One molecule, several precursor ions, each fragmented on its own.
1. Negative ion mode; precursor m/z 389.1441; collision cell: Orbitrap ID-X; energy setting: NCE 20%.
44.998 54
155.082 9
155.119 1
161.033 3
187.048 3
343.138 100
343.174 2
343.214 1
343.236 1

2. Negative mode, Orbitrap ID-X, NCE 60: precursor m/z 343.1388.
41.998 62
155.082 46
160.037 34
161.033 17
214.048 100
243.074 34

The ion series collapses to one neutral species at 344.1459 from 389.1441 as [M+HCOO]-, 344.1461 from 343.1388 as [M-H]-.
formula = C15H19F3N4O2
fragments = from the [M+HCOO]- precursor, 343.138 C15H18F3N4O2-; 187.048 C8H6F3N2-; 155.082 C7H11N2O2-
smiles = CC(C)CNC(=O)N1CCN(c2ccnc(C(F)(F)F)c2)C(=O)C1
name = N-(2-Methylpropyl)-3-oxo-4-[2-(trifluoromethyl)pyridin-4-yl]piperazine-1-carboxamide
